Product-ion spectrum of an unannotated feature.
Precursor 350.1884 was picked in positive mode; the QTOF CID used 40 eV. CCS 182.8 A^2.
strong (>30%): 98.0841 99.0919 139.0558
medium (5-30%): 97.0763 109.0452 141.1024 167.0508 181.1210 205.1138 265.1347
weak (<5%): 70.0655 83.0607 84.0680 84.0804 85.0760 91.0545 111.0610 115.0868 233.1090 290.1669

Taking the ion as [M+H]+, the neutral mass is 350.1884 - 1.0073 = 349.1811 Da.
Formula: C18H24FN3O3, +2.7 ppm, RDBE 8 (one of 39 candidates at 10 ppm).
With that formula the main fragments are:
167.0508 C9H8FO2+, loss of C9H17N3O
139.0558 C8H8FO+, loss of C10H17N3O2
99.0919 C5H11N2+, loss of C13H14FNO3
98.0841 C5H10N2+, loss of C13H15FNO3
97.0763 C5H9N2+, loss of C13H16FNO3
Fragment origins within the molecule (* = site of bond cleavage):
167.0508 *C(C(=O)OC)c1ccc(F)cc1
139.0558 *C(=O)C(*)c1ccc(F)cc1
99.0919 *CN1CCN(*)CC1
98.0841 *CN1CCN(*)CC1
All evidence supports C18H24FN3O3 with the connectivity C=CCNC(=O)CN1CCN(C(C(=O)OC)c2ccc(F)cc2)CC1.
